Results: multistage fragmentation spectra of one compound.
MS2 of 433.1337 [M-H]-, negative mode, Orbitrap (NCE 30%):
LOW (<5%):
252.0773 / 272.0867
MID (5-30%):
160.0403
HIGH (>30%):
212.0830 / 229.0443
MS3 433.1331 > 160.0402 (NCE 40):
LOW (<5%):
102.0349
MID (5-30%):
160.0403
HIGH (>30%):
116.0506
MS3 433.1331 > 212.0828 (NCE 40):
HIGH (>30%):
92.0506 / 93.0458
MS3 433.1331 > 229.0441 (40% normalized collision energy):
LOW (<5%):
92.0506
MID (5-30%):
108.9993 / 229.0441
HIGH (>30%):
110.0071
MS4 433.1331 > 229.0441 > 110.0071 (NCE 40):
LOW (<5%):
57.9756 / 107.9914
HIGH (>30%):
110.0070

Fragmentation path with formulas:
C23H21N4O3S- -(C14H15N3OS)-> C9H6NO2-
C23H21N4O3S- -(C11H12N2O2)-> C12H9N2OS- -(C7H5NO)-> C5H4NS-
Formula: C23H22N4O3S
Name: N-PHENYL-6-({2-[2-(PHENYLFORMAMIDO)ACETAMIDO]ETHYL}SULFANYL)PYRIDINE-3-CARBOXAMIDE
Smiles: O=C(CNC(=O)c1ccccc1)NCCSc1ccc(C(=O)Nc2ccccc2)cn1
